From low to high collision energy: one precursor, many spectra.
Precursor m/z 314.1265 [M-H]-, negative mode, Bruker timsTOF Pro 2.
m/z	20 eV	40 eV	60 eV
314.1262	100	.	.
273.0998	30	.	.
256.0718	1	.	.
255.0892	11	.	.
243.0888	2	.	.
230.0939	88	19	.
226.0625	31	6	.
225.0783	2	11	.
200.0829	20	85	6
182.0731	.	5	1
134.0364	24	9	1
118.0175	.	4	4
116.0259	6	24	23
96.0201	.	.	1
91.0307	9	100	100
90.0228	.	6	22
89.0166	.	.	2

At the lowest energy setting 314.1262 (C15H16N5O3-) is the base peak; at the highest, 91.0307 (C5H3N2-) is.
Question: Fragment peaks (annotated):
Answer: 273.0998 C13H13N4O3-, 255.0892 C13H11N4O2-, 230.0939 C12H12N3O2-, 226.0625 C12H8N3O2-, 225.0783 C12H9N4O-, 200.0829 C11H10N3O-, 134.0364 C6H4N3O-, 116.0259 C6H2N3-
Question: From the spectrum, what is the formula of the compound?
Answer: C15H17N5O3
Question: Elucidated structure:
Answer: Cc1noc(C(NC(=O)c2cc(C#N)c[nH]2)C2CCOCC2)n1
